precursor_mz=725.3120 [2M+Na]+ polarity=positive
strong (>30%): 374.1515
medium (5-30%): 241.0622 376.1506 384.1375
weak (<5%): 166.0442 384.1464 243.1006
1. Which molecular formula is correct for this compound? C17H25N3O3S
2. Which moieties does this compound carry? sulfonamide, urea, benzene ring, piperidine
3. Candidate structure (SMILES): CCS(=O)(=O)N1CCC(NC(=O)N2CCc3ccccc3C2)CC1
4. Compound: N-[1-(ethanesulfonyl)piperidin-4-yl]-1,2,3,4-tetrahydroisoquinoline-2-carboxamide
5. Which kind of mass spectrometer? Bruker timsTOF Pro 2
6. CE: 60 eV
7. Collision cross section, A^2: 259.4
